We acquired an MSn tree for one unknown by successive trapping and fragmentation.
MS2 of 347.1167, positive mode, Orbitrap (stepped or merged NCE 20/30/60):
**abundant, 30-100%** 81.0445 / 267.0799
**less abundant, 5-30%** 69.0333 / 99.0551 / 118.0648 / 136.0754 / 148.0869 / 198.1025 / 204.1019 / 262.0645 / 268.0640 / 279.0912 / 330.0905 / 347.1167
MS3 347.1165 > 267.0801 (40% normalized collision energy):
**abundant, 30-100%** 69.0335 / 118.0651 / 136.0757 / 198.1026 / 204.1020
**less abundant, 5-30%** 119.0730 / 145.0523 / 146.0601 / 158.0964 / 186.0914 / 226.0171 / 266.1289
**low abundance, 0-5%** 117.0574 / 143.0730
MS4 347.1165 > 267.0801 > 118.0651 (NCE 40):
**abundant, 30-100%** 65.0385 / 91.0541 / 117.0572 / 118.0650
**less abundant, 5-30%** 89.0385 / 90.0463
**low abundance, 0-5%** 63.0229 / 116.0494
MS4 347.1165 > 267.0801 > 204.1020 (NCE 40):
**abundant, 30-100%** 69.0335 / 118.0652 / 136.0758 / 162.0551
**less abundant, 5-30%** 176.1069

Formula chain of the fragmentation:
C16H19N4O3S+ -(C4H4N2)-> C12H15N2O3S+ -(C4H7NO3S)-> C8H8N+
- Ion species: [M+H]+
- Formula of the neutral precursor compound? C16H18N4O3S
- In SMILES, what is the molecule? O=C(C1CC1)N1CCc2ccc(S(=O)(=O)NCc3ccn[nH]3)cc21
